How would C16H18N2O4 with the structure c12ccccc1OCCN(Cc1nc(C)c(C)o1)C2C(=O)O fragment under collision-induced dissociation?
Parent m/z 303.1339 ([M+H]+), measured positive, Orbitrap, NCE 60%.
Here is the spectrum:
• (42.034 10) "C2H4N+"
• (43.018 12) "C2H3O+"
• (56.049 3) "C3H6N+"
• (58.065 3) "C3H8N+"
• (68.049 6) "C4H6N+"
• (69.033 24)
• (110.060 100) "C6H8NO+"
• (148.076 18) "C9H10NO+"
• (178.086 6) "C10H12NO2+"
